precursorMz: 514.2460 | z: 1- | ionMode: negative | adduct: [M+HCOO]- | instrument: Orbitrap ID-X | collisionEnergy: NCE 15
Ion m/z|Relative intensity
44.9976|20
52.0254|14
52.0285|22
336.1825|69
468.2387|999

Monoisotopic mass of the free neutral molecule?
469.2478
Which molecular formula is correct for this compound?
C28H31N5O2
Which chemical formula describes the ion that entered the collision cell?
C29H32N5O4-
Substructures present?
lactam, phenol, tertiary amine, aniline nitrogen, benzene ring, pyrrolidine, pyrimidine
Structure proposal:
CC1(C)C(=O)N(C2CCc3c(O)cccc32)c2nc(Nc3cccc(CN4CCCC4)c3)ncc21
